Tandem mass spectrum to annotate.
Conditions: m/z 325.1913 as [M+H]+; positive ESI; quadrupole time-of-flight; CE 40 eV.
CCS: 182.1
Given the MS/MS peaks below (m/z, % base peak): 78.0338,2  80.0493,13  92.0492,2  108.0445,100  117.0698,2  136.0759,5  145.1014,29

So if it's [M+H]+, the molecule itself is 325.1913 - 1.0073 = 324.1840 Da.
Exam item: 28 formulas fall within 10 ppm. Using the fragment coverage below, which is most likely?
C20H24N2O2 +0.8 ppm, 100%
C17H25FN2O3 -2.8 ppm, 100%
C13H21FN8O +5.5 ppm, 100%
Coverage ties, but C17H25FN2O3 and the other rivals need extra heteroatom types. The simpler C20H24N2O2 is right (+0.8 ppm; RDBE 10).
My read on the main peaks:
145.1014 C11H13+, loss of C9H12N2O2
136.0759 C8H10NO+, loss of C12H15NO
108.0445 C6H6NO+, loss of C14H19NO
80.0493 C5H6N+, loss of C15H19NO2
For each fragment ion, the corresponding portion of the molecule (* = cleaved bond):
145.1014 *Cc1ccc2c(c1)CCCC2
136.0759 *Cc1cccnc1OCC
80.0493 *c1cccnc1*
With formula C20H24N2O2, the structure that explains the spectrum is CCOc1ncccc1CNC(=O)Cc1ccc2c(c1)CCCC2.
